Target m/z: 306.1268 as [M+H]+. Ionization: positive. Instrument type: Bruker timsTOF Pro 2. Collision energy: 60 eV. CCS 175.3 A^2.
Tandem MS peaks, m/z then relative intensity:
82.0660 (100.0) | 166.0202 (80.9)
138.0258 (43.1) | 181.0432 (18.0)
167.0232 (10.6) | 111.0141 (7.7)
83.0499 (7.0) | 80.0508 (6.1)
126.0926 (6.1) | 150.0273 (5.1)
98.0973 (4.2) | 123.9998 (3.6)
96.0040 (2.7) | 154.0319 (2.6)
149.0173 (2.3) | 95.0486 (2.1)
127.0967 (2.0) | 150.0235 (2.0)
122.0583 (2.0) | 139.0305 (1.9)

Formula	C15H19N3O2S
Smiles	COc1ccc2nc(NC(=O)CC3CCNCC3)sc2c1
